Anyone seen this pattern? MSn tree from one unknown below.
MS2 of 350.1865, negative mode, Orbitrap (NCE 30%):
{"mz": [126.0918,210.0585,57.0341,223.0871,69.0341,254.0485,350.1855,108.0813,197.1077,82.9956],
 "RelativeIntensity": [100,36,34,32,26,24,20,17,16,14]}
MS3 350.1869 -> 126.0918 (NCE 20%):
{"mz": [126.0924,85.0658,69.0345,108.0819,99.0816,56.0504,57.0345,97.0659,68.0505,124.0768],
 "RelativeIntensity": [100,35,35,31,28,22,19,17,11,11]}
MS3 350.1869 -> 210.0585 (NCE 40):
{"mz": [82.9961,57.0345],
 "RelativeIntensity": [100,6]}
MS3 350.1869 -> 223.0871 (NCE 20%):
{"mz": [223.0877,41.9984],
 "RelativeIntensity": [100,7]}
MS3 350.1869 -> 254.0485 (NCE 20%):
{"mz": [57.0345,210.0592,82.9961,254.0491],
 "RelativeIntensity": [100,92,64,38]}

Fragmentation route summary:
C21H24N3O2- -(C14H12N2O)-> C7H12NO-
C21H24N3O2- -(C7H13NO)-> C14H11N2O-
ADDUCT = [M-H]-
FORMULA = C21H25N3O2
SMILES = Cc1ccc(Cc2ccccn2)cc1NC(=O)N1CCOC2(CCC2)C1
